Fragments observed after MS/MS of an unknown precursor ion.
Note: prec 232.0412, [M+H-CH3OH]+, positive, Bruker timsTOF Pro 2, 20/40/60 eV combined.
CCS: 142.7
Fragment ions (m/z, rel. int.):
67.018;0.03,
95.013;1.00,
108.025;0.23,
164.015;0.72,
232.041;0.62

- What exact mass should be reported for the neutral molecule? 263.0594
- Elemental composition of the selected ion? C12H7FNO3+
- Peak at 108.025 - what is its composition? C6H3FN+
- Single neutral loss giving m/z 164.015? C4H4O
- Empirical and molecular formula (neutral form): C13H10FNO4
- Key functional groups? ester, amide, methoxy, benzene ring, furan, aryl fluoride
- Identify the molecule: methyl 4-fluoro-2-(furan-3-amido)benzoate
- Best-matching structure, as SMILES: o1ccc(C(=O)Nc2cc(F)ccc2C(=O)OC)c1
